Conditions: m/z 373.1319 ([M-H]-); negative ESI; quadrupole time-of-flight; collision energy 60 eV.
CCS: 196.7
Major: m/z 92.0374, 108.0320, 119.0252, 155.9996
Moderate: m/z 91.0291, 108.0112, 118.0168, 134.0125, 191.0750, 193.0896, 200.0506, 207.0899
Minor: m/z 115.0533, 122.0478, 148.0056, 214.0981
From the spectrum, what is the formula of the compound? C18H22N4O3S. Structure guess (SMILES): CN(C(=O)Nc1ccc(S(=O)(=O)N(C)C)cn1)C1CCc2ccccc21.
